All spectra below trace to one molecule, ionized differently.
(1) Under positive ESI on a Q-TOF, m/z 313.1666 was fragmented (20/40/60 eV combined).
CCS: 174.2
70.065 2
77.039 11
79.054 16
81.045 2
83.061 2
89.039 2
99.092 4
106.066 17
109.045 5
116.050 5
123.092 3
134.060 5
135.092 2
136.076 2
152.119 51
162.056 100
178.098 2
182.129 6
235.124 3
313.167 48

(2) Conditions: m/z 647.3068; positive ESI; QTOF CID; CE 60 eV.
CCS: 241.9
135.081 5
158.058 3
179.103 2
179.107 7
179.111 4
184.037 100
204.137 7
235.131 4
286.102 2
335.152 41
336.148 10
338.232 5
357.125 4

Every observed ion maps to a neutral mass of 312.1593 from 313.1666 as [M+H]+; 312.1588 from 647.3068 as [2M+Na]+.
Formula	C17H20N4O2
Fragments	from the [2M+Na]+ precursor, 184.037 C9H7NNaO2+; 158.058 C8H9NNaO+
Smiles	O=C(c1ccc(C2CC2)nc1O)N1CCCC(c2ccn[nH]2)C1
